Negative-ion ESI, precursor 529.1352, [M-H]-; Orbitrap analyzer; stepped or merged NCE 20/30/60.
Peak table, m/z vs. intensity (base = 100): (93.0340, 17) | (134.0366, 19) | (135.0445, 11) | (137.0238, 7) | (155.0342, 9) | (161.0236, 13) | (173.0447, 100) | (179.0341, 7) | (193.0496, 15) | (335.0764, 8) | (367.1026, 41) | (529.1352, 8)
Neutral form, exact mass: 530.1424
Proposed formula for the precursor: C26H25O12-
Which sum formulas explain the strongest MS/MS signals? 367.1026 C17H19O9-; 173.0447 C7H9O5-; 134.0366 C8H6O2-
Suggest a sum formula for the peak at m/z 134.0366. C8H6O2-
Name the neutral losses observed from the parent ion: C9H6O3 (a caffeoyl unit) to 367.1026
Characteristic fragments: 179.0341 = caffeate
Composition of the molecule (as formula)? C26H26O12
Index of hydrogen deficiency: 14
Assigned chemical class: Organic oxygen compounds / Organooxygen compounds
Assign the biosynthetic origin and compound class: Shikimates and Phenylpropanoids; Phenylpropanoids (C6-C3); Cinnamic acids and derivatives
Substructure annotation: carboxylic acid; ester; phenol; alcohol; methoxy; benzene ring
Top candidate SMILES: COc1cc(C=CC(=O)OC2CC(O)(C(=O)O)CC(O)C2OC(=O)C=Cc2ccc(O)c(O)c2)ccc1O
Compound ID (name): 4-Caffeoyl-5-feruloylquinic acid
Which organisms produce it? Coffea canephora
